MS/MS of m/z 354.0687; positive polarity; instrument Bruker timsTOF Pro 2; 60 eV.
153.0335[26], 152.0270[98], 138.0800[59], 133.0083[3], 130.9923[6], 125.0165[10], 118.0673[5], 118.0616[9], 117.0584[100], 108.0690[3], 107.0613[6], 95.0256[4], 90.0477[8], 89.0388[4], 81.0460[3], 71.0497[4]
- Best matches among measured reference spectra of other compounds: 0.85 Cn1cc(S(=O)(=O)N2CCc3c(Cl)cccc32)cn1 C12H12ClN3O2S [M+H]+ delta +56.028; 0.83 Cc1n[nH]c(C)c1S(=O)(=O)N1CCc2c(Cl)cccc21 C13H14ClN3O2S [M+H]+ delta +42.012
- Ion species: [M+H]+
- Possible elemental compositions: C13H7N9O4 (-1.9 ppm), C15H16ClN3O3S (+3.8 ppm), C16H14F2NO4P (-4.0 ppm), C18H12FN3O2S (-5.7 ppm), C12H17ClF5NOS (-7.2 ppm); 124 CHNOPSFCl formulas within 10 ppm
- Give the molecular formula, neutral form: C15H16ClN3O3S
- Precursor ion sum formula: C15H17ClN3O3S+
- Total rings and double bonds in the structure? 9
- Which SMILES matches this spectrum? Clc1cccc2c1CCN2S(=O)(=O)c1cnn(C2CCOC2)c1
